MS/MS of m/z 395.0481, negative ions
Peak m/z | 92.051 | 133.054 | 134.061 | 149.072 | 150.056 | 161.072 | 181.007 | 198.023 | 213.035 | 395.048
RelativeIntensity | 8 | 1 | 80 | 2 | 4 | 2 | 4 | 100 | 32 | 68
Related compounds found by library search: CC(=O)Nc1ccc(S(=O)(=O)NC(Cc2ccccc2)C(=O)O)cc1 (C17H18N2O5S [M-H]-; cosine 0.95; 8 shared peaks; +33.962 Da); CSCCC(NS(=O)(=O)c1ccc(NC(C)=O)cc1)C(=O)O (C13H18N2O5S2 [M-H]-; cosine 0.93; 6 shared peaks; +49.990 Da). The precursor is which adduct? [M-H]-. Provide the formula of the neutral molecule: C17H17ClN2O5S. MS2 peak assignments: 198.023 C8H8NO3S-; 181.007 C9H6ClO2-; 134.061 C8H8NO-; 92.051 C6H6N-. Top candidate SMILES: CC(=O)Nc1ccc(S(=O)(=O)NC(Cc2ccc(Cl)cc2)C(=O)O)cc1. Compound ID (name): 3-(4-chlorophenyl)-2-(4-acetamidobenzenesulfonamido)propanoic acid. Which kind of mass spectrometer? Bruker timsTOF Pro 2. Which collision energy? 20/40/60 eV combined. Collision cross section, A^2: 192.6.
